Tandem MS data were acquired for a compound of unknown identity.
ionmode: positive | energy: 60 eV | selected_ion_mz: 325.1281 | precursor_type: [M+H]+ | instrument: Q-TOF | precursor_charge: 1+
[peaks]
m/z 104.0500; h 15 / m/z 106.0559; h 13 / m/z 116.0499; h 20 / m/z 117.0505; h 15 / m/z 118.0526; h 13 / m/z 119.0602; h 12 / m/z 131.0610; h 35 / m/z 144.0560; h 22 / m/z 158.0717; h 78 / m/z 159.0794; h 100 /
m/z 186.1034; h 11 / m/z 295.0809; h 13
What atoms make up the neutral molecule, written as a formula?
C15H15F3N4O
What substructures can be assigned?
amide, pyridine, pyrazole, trifluoromethyl
Structure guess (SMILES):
CN(C(=O)c1cncc(-c2cnn(C)c2)c1)C1(C(F)(F)F)CC1
